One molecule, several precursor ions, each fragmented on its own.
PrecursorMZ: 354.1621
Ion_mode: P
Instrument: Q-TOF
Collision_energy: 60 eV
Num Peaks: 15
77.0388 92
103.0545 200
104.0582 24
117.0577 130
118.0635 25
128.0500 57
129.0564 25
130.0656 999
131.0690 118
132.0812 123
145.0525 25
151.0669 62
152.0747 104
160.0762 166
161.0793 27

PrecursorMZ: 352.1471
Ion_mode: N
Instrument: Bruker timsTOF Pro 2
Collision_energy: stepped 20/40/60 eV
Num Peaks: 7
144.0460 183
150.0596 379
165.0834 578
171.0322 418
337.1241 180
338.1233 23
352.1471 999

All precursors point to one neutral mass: 353.1548 from 354.1621 as [M+H]+; 353.1544 from 352.1471 as [M-H]-.
FORMULA	C20H20FN3O2
FRAGMENTS	from the [M+H]+ precursor, 160.0762 C10H10NO+, 132.0812 C9H10N+, 130.0656 C9H8N+, 117.0577 C8H7N+, 103.0545 C8H7+
SMILES	COc1cccc2[nH]cc(CC(=O)N3CCN(C)c4ccc(F)cc43)c12
